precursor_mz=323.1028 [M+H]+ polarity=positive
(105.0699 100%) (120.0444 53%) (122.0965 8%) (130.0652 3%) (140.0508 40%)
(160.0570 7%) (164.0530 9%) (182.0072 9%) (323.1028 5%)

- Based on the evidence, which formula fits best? C16H16F2N2OS
- Precursor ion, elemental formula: C16H17F2N2OS+
- What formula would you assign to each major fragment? 182.0072 C8H5FNOS+; 164.0530 C9H10NS+; 160.0570 C7H8F2NO+; 140.0508 C7H7FNO+; 122.0965 C8H12N+; 120.0444 C7H6NO+; 105.0699 C8H9+
- Is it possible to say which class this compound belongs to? Benzene and substituted derivatives / N-phenylthioureas
- Predicted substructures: aniline nitrogen, benzene ring
- Compound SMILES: FC(F)Oc1ccccc1NC(=S)NCCc1ccccc1
- Which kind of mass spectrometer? Orbitrap ID-X
- Collision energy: NCE 30%
